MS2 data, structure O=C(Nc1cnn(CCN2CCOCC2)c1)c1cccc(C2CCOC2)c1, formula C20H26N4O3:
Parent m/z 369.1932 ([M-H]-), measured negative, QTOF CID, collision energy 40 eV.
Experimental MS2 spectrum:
108.0203	278	C4H2N3O-
147.0809	142	C10H11O-
214.0871	75
228.0903	121	C13H12N2O2-
255.1013	657
256.1118	172
268.1097	236	C15H14N3O2-
369.1946	999	C20H25N4O3-
